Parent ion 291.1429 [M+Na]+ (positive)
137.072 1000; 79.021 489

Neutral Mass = 268.1535
Formula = C12H20N4O3
Precursor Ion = C12H20N4NaO3+
Smiles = Cn1cnn(CC(=O)NCC2(O)CCCCC2)c1=O
Instrument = Orbitrap ID-X
Collision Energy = 60% (normalized)
